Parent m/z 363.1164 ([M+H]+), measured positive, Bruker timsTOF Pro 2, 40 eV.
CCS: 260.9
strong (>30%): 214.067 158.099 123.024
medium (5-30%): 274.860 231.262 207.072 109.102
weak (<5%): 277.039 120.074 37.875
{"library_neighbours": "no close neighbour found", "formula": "C18H19FN2O3S", "fragments": "214.067 C13H9FNO+, 123.024 C7H4FO+", "groups": "amide, sulfonamide, benzene ring, aryl fluoride", "smiles": "O=C(Nc1ccc(S(=O)(=O)NC2CCCC2)cc1)c1ccccc1F"}
